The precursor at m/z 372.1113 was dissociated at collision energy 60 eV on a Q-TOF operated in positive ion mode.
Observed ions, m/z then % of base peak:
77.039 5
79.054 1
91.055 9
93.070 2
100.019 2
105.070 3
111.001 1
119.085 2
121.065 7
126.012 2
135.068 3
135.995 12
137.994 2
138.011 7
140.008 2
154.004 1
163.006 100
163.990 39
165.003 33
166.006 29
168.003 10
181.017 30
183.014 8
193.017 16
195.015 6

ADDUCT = [M+H]+
NEUTRAL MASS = 371.1037
PRECURSOR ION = C19H19ClN3O3+
FRAGMENTS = 193.017 C9H6ClN2O+; 181.017 C8H6ClN2O+; 163.990 C8H3ClNO+; 163.006 C8H4ClN2+; 91.055 C7H7+
DIAGNOSTIC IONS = 77.039 = phenyl
FORMULA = C19H18ClN3O3
RDBE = 12
GROUPS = amide; benzene ring; pyrimidine; aryl chloride
SMILES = c1c(C)cccc1OCCNC(=O)Cn1cnc2ccc(Cl)cc2c1=O
